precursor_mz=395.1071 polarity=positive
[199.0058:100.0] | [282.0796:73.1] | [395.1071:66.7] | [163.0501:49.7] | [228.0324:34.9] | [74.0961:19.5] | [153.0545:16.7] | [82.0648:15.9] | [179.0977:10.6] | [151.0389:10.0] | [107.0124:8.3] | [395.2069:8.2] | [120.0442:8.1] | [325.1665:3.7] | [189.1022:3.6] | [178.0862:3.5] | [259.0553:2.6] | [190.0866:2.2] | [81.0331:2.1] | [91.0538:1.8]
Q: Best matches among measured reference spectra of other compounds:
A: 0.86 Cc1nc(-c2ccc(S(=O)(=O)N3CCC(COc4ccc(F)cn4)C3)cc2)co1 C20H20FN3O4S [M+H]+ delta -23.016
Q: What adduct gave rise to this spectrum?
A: [M+H]+
Q: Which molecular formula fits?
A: C18H19FN2O5S
Q: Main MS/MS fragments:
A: 282.0796 C13H16NO4S+; 228.0324 C9H10NO4S+; 199.0058 C8H7O4S+
Q: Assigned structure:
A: O=S(=O)(c1ccc2c(c1)OCCO2)N1CCC(COc2ccc(F)cn2)C1
Q: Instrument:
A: Orbitrap ID-X
Q: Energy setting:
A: stepped or merged NCE 20/30/60
